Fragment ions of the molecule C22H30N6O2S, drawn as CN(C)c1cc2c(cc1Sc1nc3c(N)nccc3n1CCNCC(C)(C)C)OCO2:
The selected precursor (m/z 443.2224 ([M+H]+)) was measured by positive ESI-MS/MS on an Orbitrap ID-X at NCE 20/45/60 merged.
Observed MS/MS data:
INTENSE [>30%]: 165.0786 [C9H11NO2+]
MODERATE [5-30%]: 114.1277 [C7H16N+] 164.0707 [C9H10NO2+] 330.1021 [C15H16N5O2S+] 443.2218 [C22H31N6O2S+]
FAINT [<5%]: 44.0494 [C2H6N+] 193.0545 [C8H9N4S+]
